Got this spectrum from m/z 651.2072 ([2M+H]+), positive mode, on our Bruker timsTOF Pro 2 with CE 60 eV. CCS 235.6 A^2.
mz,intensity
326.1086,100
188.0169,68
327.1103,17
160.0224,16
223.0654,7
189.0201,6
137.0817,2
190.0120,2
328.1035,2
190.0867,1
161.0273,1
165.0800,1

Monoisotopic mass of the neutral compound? 325.0997. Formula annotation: C16H15N5OS. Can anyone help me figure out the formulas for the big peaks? 326.1086 C16H16N5OS+, 188.0169 C10H6NOS+, 160.0224 C9H6NS+. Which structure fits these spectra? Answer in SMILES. Cc1nnc2n1CCN(C(=O)c1cnc(-c3ccccc3)s1)C2. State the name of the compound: 5-{3-methyl-5H,6H,7H,8H-[1,2,4]triazolo[4,3-a]pyrazine-7-carbonyl}-2-phenyl-1,3-thiazole.
